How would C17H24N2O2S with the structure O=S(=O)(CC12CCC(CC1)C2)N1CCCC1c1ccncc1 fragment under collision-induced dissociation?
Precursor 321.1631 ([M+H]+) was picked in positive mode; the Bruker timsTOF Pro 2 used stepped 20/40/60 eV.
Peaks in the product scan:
79.042|7 = C5H5N+
80.049|8 = C5H6N+
93.058|18 = C6H7N+
106.065|3 = C7H8N+
119.061|19 = C7H7N2+
120.069|19 = C7H8N2+
132.069|4 = C8H8N2+
145.077|6 = C9H9N2+
147.092|98 = C9H11N2+
321.164|100 = C17H25N2O2S+
CCS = 182.4
